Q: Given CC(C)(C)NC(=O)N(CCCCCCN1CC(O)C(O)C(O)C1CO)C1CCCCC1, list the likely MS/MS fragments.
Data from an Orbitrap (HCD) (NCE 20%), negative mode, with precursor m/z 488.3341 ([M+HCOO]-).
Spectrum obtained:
{"peakList": [[44.998,100],[488.332,50],[343.258,23],[442.327,18]]}
